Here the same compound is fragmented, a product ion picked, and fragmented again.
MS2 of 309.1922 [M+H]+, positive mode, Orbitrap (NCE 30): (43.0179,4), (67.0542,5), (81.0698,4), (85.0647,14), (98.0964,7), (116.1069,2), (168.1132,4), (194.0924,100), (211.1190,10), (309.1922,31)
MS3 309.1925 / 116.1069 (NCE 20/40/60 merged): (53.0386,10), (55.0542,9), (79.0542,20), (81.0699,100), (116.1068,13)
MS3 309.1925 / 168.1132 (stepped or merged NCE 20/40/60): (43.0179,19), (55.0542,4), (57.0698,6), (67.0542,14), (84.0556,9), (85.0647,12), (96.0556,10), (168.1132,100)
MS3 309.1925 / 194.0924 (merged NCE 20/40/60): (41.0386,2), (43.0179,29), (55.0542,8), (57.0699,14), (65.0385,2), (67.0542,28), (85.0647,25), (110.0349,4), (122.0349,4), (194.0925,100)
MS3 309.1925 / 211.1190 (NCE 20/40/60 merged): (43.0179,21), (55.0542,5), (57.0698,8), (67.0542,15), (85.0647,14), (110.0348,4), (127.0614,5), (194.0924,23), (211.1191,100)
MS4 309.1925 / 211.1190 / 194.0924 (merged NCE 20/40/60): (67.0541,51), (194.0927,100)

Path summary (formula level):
C15H25N4O3+, minus C9H11N3O2 gives C6H14NO+
C15H25N4O3+, minus C7H11NO2 gives C8H14N3O+
C15H25N4O3+, minus C6H13NO gives C9H12N3O2+
C15H25N4O3+, minus C6H10O gives C9H15N4O2+, minus H3N gives C9H12N3O2+
formula	C15H24N4O3
smiles	O=C(Nc1cnn(CC2CCCO2)c1)NC1CCC(O)CC1
